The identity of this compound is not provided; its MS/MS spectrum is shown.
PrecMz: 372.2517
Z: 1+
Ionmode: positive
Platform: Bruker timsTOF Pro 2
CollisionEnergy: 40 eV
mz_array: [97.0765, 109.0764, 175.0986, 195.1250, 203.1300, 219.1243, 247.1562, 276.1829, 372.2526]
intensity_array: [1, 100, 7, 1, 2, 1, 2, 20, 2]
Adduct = [M+H]+
Formula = C19H29N7O
Smiles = c1(C)cn(C)c(CNC2CCN(c3nc(C(=O)N(C)C)nc(C)c3C)C2)n1
